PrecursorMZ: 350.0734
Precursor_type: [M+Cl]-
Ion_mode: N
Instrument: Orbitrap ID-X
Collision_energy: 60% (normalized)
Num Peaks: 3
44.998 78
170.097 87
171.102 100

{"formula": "C16H17N3O2S", "smiles": "COc1ccc(CCNc2ncnc3sccc23)cc1OC"}
